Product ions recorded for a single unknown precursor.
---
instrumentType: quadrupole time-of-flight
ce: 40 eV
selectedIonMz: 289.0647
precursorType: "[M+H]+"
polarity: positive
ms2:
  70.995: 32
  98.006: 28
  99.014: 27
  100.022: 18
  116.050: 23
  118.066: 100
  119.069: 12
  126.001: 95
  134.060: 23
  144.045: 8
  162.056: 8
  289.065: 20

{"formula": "C14H12N2O3S", "smiles": "Cc1ncsc1C(=O)N1CC(C(=O)O)c2ccccc21"}
